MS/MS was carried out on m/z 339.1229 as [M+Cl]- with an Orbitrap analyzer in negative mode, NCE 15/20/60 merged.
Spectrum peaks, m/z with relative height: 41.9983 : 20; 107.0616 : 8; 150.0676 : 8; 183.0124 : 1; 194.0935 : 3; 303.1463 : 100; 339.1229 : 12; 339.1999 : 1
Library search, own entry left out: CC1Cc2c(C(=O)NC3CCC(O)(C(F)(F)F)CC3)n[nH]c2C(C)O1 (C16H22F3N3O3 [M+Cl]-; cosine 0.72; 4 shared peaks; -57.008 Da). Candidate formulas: C15H20N4O3 (-0.1 ppm), C15H28O2S2 (+1.4 ppm), C10H21ClN8O (+2.7 ppm), C12H21FN4O4 (-3.9 ppm); 12 CHNOPSFCl formulas within 5 ppm. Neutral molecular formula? C15H20N4O3. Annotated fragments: 303.1463 C15H19N4O3-; 150.0676 C7H8N3O-; 107.0616 C6H7N2-; 41.9983 CNO-. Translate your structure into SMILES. CC1Cc2c(C(=O)NCc3c(C)noc3C)n[nH]c2C(C)O1.
